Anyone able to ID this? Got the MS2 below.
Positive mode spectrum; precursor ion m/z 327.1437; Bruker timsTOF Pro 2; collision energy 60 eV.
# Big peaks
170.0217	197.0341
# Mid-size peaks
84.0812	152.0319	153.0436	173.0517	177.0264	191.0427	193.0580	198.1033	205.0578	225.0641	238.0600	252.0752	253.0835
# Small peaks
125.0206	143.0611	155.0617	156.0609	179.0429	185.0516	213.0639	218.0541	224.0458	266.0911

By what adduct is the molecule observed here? [M+H]+. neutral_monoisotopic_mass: 326.1354. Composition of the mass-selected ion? C15H18F3N4O+. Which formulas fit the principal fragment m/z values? 266.0911 C13H11F3N3+; 252.0752 C12H9F3N3+; 238.0600 C11H7F3N3+; 225.0641 C11H8F3N2+; 197.0341 C9H4F3N2+; 177.0264 C9H3F2N2+; 170.0217 C8H3F3N+; 84.0812 C5H10N+. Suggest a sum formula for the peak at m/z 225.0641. C11H8F3N2+. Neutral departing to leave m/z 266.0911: C2H7NO. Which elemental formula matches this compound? C15H17F3N4O. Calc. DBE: 8. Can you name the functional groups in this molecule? amide; tertiary amine; aniline nitrogen; nitrile; benzene ring; piperazine; trifluoromethyl. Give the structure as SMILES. CC(C(N)=O)N1CCN(c2cc(C#N)ccc2C(F)(F)F)CC1. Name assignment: 2-{4-[5-cyano-2-(trifluoromethyl)phenyl]piperazin-1-yl}propanamide.
